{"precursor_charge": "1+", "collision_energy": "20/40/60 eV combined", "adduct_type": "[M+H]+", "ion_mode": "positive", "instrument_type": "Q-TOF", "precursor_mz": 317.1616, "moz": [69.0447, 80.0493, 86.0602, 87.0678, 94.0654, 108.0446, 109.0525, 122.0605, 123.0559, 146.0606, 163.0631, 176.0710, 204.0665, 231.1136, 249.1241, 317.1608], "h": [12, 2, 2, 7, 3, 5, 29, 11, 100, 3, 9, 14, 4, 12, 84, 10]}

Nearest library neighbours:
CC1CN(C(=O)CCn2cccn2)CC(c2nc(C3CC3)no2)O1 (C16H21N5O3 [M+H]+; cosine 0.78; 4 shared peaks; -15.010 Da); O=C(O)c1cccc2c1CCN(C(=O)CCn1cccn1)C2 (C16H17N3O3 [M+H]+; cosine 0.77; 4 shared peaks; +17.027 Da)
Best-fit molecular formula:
C16H20N4O3
Composition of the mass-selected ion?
C16H21N4O3+
What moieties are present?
amide, benzene ring, pyrazole
Which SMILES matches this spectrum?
CN(C)C(=O)COc1ccc(NC(=O)CCn2cccn2)cc1
